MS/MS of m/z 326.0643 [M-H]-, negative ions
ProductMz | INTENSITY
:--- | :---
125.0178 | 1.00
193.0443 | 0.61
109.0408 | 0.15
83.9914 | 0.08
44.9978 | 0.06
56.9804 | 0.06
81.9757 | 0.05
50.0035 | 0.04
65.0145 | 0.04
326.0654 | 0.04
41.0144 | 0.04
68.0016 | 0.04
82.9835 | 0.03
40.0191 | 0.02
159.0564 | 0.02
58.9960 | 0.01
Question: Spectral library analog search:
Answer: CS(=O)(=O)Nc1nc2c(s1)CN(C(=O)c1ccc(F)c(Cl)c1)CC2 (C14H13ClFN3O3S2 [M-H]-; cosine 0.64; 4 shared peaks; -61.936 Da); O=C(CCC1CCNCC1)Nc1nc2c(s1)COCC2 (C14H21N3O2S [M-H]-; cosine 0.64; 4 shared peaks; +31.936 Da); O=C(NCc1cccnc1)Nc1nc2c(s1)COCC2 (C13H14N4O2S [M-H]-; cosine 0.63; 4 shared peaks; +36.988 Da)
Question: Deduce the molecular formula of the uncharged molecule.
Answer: C13H17N3O3S2
Question: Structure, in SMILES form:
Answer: O=C(Nc1nc2c(s1)CN(S(=O)(=O)C1CC1)CC2)C1CC1
Question: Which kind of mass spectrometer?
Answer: Orbitrap ID-X, MSn scans merged into one pseudo-MS2
Question: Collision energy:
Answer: merged NCE 20/30/40/60
